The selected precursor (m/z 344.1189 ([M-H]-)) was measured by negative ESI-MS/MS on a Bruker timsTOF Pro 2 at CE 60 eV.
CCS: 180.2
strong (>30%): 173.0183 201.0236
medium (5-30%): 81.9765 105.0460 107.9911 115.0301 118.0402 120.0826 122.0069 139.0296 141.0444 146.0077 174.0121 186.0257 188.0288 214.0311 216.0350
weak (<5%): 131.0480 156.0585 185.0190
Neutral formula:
C16H19N5O2S
Assign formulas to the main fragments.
216.0350 C9H6N5S-; 201.0236 C9H5N4S-
Which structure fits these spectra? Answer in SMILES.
CCOC(=O)C(C)C(C)Nc1ccc2nnc(-c3ccsc3)n2n1
